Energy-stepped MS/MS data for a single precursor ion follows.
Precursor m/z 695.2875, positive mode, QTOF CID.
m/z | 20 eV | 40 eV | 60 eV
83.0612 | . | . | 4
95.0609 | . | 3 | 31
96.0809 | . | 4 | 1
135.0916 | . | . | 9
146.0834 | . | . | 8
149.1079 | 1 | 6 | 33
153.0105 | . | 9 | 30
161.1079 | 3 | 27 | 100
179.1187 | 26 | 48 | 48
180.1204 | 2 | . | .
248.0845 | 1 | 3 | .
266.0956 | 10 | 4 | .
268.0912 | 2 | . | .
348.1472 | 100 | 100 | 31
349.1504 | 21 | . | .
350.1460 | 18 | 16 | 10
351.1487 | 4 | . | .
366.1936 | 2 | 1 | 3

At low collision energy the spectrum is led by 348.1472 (C18H23ClN3O2+); at high energy, 161.1079 (C10H13N2+) takes over.
adduct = [2M+H]+
fragments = 348.1472 C18H23ClN3O2+, 179.1187 C10H15N2O+, 161.1079 C10H13N2+, 153.0105 C8H6ClO+, 149.1079 C9H13N2+, 95.0609 C5H7N2+
formula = C18H22ClN3O2
smiles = Cc1ccc(C(=O)NC(c2cnn(C)c2)C2(CO)CCC2)c(Cl)c1
